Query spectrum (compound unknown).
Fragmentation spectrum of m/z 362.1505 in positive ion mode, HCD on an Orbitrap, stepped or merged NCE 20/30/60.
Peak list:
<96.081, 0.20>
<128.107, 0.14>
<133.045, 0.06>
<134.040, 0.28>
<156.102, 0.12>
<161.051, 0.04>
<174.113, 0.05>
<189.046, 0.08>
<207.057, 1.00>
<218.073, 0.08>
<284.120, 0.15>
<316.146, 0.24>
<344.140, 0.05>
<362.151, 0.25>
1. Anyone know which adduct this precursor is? [M+H]+
2. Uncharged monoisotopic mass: 361.1438
3. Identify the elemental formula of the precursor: C18H21FN3O4+
4. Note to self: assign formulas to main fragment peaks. 316.146 C17H19FN3O2+; 284.120 C16H15FN3O+; 156.102 C8H14NO2+; 128.107 C7H14NO+; 96.081 C6H10N+
5. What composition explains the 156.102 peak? C8H14NO2+
6. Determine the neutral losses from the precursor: CH2O2 (formic acid (or H2O + CO)) to 316.146
7. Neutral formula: C18H20FN3O4
8. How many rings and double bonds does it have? 10
9. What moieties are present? carboxylic acid; amide; methoxy; benzene ring; piperidine; pyrazole; aryl fluoride
10. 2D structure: COCC1(C(=O)O)CCN(C(=O)c2cc(-c3ccc(F)cc3)n[nH]2)CC1
